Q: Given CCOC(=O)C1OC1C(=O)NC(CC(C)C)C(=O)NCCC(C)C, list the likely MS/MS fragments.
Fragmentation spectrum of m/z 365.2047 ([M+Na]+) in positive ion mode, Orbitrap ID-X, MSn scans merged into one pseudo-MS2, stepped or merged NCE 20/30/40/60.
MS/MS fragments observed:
108.078 | 38
150.089 | 37
167.031 | 41
221.163 | 344
263.173 | 645
365.205 | 999
